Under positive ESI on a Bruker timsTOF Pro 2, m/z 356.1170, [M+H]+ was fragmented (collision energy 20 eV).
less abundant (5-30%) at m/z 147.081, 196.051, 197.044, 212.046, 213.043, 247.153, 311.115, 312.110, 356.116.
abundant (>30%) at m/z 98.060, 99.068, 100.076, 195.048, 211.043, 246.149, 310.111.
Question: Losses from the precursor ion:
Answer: CH2O2 (formic acid (or H2O + CO)) to 310.111
Question: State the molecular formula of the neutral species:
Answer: C16H21NO6S
Question: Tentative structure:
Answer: CC1OCCN(S(=O)(=O)c2cccc3c2OC(C)(C)C3)C1C(=O)O
Question: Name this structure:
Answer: (2R,3S)-4-[(2,2-dimethyl-2,3-dihydro-1-benzofuran-7-yl)sulfonyl]-2-methylmorpholine-3-carboxylic acid
